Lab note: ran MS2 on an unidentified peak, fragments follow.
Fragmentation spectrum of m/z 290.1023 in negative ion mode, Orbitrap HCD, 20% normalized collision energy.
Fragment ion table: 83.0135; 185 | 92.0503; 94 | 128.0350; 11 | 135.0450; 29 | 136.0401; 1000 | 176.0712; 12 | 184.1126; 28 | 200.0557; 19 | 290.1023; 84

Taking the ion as [M-H]-, the neutral mass is 290.1023 + 1.0073 = 291.1096 Da.
The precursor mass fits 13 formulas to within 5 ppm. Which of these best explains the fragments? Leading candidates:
C9H18N5O4P -0.2 ppm, 100%
C8H14FN7O4 +1.5 ppm, 99%
C13H19F2NO2S -3.0 ppm, 98%
C15H17NO5 -3.8 ppm, 100%
Result: C15H17NO5 (-3.8 ppm, RDBE 8). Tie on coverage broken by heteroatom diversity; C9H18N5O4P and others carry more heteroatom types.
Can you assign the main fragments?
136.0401 C7H6NO2-, loss of C8H10O3
92.0503 C6H6N-, loss of C9H10O5
83.0135 C4H3O2-, loss of C11H13NO3
Rough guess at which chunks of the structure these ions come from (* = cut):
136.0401 *Nc1ccc(C(=O)O)cc1
92.0503 *Nc1ccc(*)cc1
83.0135 *C1CC(=O)OC1*
We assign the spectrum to 4-[[(2R,3R)-2-[(E,1R)-1-hydroxybut-2-enyl]-5-oxooxolan-3-yl]amino]benzoic acid, formula C15H17NO5, SMILES C1C(=O)OC(C(O)C=CC)C1Nc1ccc(C(=O)O)cc1.
